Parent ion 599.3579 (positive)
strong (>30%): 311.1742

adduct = [2M+Na]+
neutral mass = 288.1838
formula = C17H24N2O2
instrument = Bruker timsTOF Pro 2
collision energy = 40 eV
ccs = 250.6
